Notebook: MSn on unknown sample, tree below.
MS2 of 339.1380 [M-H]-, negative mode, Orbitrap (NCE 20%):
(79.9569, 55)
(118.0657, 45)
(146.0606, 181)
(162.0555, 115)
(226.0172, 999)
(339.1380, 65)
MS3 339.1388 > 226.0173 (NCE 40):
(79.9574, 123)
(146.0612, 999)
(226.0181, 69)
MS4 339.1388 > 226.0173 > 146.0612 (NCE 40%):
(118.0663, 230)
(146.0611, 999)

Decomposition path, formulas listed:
C16H23N2O4S- -(C7H15N)-> C9H8NO4S- -(O3S)-> C9H8NO-
Q: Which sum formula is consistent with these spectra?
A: C16H24N2O4S
Q: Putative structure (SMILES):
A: CN(C1CCCCC1)S(=O)(=O)Nc1cccc(CCC(=O)O)c1
